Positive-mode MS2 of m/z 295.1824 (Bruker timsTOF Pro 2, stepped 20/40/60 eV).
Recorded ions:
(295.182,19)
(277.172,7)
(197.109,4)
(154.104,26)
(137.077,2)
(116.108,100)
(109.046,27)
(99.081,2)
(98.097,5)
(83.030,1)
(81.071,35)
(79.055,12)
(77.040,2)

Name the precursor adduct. [M+H]+. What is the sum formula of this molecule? C16H23FN2O2. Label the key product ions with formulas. 277.172 C16H22FN2O+; 197.109 C10H14FN2O+; 154.104 C9H13FN+; 116.108 C6H14NO+; 109.046 C7H6F+; 98.097 C6H12N+; 81.071 C6H9+. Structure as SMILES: O=C(NCCCc1cccc(F)c1)NC1CCCC1CO.
